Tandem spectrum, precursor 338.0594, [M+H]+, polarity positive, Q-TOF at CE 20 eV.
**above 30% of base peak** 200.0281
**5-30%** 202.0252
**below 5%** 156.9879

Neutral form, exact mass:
337.0517
Based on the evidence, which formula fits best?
C16H13ClFNO4
Ion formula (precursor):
C16H14ClFNO4+
Peak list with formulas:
200.0281 C9H8ClFNO+
Anyone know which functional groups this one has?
amide, benzene ring, aryl fluoride, aryl chloride
Best-matching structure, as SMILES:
O=C(NCCOc1ccc2c(c1)OCO2)c1c(F)cccc1Cl
Which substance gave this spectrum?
N-[2-(1,3-dioxaindan-5-yloxy)ethyl]-2-chloro-6-fluorobenzamide
